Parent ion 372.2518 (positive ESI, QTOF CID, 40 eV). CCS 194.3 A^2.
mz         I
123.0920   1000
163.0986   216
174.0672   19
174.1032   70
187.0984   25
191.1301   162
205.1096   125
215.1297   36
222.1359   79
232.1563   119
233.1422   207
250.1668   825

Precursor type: [M+H]+. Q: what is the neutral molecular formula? C19H29N7O. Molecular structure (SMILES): CNC(=O)c1nc(C)c(C)c(N2CCC(NC(C)c3cc(C)n(C)n3)C2)n1.
